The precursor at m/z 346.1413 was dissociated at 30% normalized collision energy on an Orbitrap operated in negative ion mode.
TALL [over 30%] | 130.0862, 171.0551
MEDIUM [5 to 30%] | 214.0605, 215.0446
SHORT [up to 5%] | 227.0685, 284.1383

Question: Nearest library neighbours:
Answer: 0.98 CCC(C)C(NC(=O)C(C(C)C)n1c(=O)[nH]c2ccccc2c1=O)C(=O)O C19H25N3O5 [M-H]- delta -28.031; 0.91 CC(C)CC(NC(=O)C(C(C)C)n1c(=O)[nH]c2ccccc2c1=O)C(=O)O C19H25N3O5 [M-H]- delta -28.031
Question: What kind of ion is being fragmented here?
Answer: [M-H]-
Question: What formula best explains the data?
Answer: C17H21N3O5
Question: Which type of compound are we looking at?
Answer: Organic acids and derivatives / Carboxylic acids and derivatives
Question: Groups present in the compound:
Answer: carboxylic acid; amide; benzene ring; pyrimidine
Question: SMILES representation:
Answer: CCC(C)C(NC(=O)C(C)n1c(=O)[nH]c2ccccc2c1=O)C(=O)O
Question: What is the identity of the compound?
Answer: EiM07-17663
